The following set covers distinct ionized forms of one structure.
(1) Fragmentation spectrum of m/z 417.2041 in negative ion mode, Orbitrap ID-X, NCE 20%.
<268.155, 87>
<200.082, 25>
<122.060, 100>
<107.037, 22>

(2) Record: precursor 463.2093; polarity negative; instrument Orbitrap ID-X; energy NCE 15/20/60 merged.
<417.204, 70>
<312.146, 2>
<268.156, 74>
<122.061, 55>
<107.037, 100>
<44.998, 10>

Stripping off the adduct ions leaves 418.2114 from 417.2041 as [M-H]-, 418.2111 from 463.2093 as [M+HCOO]-.
Formula: C23H26N6O2
Fragments: from the [M+HCOO]- precursor, 417.204 C23H25N6O2-; 122.061 C7H8NO-
Smiles: N1(C)CCN(c2ccc(-c3cccc(NC(=O)Nc4ccccc4OC)c3)nn2)CC1
